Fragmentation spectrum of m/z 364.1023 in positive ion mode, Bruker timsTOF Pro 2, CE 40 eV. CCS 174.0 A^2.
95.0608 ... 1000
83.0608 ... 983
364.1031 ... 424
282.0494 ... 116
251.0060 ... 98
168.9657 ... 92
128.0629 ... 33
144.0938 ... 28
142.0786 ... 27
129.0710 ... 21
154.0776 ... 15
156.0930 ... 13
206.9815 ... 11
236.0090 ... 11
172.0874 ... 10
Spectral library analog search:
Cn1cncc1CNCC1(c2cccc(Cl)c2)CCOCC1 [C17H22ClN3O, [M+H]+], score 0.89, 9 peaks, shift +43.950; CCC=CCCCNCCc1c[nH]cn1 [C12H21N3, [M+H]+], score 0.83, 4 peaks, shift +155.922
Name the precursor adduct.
[M+H]+
Neutral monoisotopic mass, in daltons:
363.0946
What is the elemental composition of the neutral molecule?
C17H22BrN3O
Note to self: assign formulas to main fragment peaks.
282.0494 C13H17BrNO+, 95.0608 C5H7N2+, 83.0608 C4H7N2+
Deduced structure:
Cn1cncc1CNCC1(c2cccc(Br)c2)CCOCC1
